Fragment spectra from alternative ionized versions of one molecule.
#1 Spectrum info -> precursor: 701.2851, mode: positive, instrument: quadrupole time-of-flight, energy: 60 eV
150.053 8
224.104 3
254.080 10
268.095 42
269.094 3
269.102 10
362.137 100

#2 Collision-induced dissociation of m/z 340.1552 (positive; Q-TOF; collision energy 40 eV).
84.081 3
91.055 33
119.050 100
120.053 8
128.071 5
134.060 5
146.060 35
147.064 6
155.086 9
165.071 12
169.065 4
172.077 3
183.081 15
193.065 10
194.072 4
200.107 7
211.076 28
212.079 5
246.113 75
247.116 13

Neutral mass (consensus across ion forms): 339.1479 from 701.2851 as [2M+Na]+, 339.1479 from 340.1552 as [M+H]+
From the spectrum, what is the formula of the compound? C20H21NO4
Assigned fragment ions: from the [M+H]+ precursor, 246.113 C14H16NO3+; 211.076 C14H11O2+; 146.060 C9H8NO+; 119.050 C8H7O+; 91.055 C7H7+
Which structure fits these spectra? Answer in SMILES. O=C(O)C1CCCN(C(=O)c2ccccc2COc2ccccc2)C1
Name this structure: 1-[2-(phenoxymethyl)benzoyl]piperidine-3-carboxylic acid
